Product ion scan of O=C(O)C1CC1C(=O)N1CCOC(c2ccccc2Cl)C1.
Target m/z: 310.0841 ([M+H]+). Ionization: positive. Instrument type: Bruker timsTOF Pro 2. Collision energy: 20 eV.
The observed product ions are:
198.069; 100 / 310.084; 78 / 157.050; 68 / 292.075; 20 /
180.058; 15 / 113.024; 15 / 138.056; 7 / 264.079; 3 /
130.064; 2
Ion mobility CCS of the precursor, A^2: 169.5
